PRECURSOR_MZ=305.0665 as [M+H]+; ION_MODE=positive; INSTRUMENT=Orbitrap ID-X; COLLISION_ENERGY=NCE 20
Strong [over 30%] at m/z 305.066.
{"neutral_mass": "304.0590", "formula": "C13H12ClF3N2O"}
